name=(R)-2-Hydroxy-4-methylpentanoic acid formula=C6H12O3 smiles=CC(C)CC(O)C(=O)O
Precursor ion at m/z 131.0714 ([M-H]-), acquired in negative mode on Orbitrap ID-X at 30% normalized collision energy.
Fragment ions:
69.0341 17 [C4H5O-]
85.0654 100 [C5H9O-]
113.0602 2 [C6H9O2-]
131.0709 16 [C6H11O3-]
